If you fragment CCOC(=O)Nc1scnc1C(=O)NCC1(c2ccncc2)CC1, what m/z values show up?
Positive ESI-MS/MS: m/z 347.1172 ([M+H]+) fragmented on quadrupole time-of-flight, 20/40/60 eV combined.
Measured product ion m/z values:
TALL: 347.1180 [C16H19N4O3S+] 152.9759 [C5HN2O2S+] 130.0661 [C9H8N+] 132.0815 [C9H10N+] 301.0759 [C14H13N4O2S+]
MEDIUM: 117.0580 [C8H7N+] 170.9865 [C5H3N2O3S+] 199.0180 149.1078 [C9H13N2+] 124.9813 [C4HN2OS+] 104.0502 [C7H6N+] 126.9967 [C4H3N2OS+]
Collision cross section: 182.4
